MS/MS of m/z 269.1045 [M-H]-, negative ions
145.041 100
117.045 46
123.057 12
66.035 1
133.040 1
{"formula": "C14H14N4O2", "smiles": "Cn1ccc(C(=O)NCc2ccc3[nH]c(=O)[nH]c3c2)c1", "instrument": "Bruker timsTOF Pro 2", "collision_energy": "40 eV", "ccs": "175.8"}
